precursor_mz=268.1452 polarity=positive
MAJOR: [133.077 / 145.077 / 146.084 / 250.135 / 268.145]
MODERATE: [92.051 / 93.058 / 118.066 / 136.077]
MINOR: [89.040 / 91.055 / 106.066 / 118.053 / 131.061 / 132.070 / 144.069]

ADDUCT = [M+H]+
FORMULA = C16H17N3O
FRAGMENTS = 250.135 C16H16N3+; 146.084 C9H10N2+; 145.077 C9H9N2+; 133.077 C8H9N2+; 118.066 C8H8N+
SMILES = c12cc(C)ccn1c(CNc1cccc(CO)c1)cn2
INSTRUMENT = Bruker timsTOF Pro 2
COLLISION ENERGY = stepped 20/40/60 eV
CCS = 163.7
